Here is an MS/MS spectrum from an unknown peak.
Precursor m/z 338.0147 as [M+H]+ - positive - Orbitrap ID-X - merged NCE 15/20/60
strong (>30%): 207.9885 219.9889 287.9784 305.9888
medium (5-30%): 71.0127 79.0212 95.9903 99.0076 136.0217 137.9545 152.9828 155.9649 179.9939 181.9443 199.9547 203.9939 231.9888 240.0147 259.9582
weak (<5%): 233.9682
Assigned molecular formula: C14H11NO5S2. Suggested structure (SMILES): COC(=O)c1sc(-c2cccs2)cc1NC(=O)C=CC(=O)O.
